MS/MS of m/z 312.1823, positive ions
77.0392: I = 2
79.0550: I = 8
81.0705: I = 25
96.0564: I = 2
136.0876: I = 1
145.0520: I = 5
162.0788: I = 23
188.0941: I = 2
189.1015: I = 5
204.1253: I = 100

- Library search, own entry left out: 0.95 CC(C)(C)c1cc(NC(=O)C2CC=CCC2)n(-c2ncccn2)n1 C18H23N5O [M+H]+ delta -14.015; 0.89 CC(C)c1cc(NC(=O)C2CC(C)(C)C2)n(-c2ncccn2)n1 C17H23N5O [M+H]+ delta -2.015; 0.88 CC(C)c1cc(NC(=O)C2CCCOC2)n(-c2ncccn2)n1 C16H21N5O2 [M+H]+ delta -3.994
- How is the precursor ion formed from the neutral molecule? [M+H]+
- Possible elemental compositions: C17H21N5O (+1.3 ppm), C13H29NO5S (-5.2 ppm), C13H27ClFN3O2 (-8.2 ppm); 21 CHNOPSFCl formulas within 10 ppm
- Which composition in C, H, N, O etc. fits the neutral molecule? C17H21N5O
- Lost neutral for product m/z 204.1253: C7H8O
- Unsaturation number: 10
- Candidate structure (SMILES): CC(C)c1cc(NC(=O)C2CC=CCC2)n(-c2ncccn2)n1
- Which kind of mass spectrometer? Bruker timsTOF Pro 2
- Energy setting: 40 eV
- CCS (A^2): 178.0
